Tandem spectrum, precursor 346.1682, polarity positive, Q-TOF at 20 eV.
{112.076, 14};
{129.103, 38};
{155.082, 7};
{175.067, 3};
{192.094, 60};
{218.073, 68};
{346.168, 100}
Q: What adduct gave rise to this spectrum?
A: [M+H]+
Q: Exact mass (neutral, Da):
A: 345.1601
Q: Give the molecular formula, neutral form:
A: C17H20FN5O2
Q: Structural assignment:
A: Cc1c(NC(=O)NCCC2CNC(=O)C2)cnn1-c1ccc(F)cc1
